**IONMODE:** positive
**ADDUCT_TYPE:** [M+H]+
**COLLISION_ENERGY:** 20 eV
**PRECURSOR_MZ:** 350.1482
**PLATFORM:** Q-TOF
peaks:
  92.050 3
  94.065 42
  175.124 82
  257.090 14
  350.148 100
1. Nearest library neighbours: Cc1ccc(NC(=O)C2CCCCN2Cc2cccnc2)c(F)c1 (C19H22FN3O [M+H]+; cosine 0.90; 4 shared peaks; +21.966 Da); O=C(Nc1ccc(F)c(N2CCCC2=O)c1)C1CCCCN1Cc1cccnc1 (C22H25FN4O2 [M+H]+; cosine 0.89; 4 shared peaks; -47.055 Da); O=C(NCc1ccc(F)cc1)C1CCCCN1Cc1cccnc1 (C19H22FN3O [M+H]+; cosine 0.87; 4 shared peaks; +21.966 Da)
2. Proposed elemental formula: C18H18F3N3O
3. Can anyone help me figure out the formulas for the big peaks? 257.090 C12H12F3N2O+, 94.065 C6H8N+, 92.050 C6H6N+
4. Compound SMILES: O=C(Nc1cc(F)c(F)cc1F)C1CCCCN1Cc1cccnc1
